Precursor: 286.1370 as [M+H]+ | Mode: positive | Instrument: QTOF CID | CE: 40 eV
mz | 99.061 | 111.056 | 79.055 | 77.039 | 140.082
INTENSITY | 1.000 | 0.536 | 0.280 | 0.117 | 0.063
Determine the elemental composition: C13H17F2N3O2. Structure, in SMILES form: Cc1noc(C2CN(C(=O)C3CCCC(F)(F)C3)C2)n1.
